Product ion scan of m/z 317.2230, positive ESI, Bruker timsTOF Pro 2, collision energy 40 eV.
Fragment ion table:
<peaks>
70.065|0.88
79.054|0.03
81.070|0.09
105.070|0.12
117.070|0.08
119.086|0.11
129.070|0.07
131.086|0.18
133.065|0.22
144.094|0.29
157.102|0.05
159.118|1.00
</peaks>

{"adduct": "[M+H]+", "precursor_ion": "C19H29N2O2+", "fragments": "159.118 C12H15+; 144.094 C11H12+; 131.086 C10H11+; 119.086 C9H11+; 117.070 C9H9+; 105.070 C8H9+; 81.070 C6H9+; 70.065 C4H8N+", "formula": "C19H28N2O2", "smiles": "Cc1cccc(C2CCCN2C(=O)NC2CCC(O)CC2)c1C"}
